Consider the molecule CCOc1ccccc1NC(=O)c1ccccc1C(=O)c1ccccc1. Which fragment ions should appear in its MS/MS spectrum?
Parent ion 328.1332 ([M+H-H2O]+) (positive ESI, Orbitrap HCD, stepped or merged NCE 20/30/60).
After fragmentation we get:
**Large** 195.0806	328.1332 [C22H18NO2+]
**Medium** 120.0443 [C7H6NO+]	165.0699 [C13H9+]	177.0700	178.0779	193.0650 [C14H9O+]	194.0727	222.0553 [C14H8NO2+]	284.1075 [C20H14NO+]
**Small** 65.0383 [C5H5+]	111.0436	134.0601 [C8H8NO+]	152.0619 [C12H8+]	166.0780 [C13H10+]	167.0856 [C13H11+]	176.0622	256.1126 [C19H14N+]	270.0922 [C19H12NO+]	282.0920 [C20H12NO+]
